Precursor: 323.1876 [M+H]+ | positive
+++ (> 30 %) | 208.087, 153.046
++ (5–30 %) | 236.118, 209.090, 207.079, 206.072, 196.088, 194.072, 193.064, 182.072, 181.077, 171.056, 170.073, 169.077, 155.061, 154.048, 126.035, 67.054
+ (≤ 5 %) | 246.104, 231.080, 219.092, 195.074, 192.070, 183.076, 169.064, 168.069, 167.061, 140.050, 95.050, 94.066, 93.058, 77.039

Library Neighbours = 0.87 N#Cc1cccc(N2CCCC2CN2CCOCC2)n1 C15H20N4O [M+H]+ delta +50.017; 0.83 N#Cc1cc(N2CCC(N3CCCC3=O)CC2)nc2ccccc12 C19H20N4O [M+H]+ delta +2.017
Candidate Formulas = C19H22N4O (+3.0 ppm), C15H30O5S (-3.3 ppm), C9H20F2N10O (+4.2 ppm), C19H30S2 (+4.4 ppm), C17H32Cl2O (-8.4 ppm); 24 CHNOPSFCl formulas within 10 ppm
Formula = C19H22N4O
Precursor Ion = C19H23N4O+
Fragments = 208.087 C13H10N3+; 194.072 C12H8N3+; 153.046 C10H5N2+
Smiles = CCCNC(=O)C1CCCN(c2cc(C#N)c3ccccc3n2)C1
Instrument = Bruker timsTOF Pro 2
Collision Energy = 60 eV
Ccs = 180.5
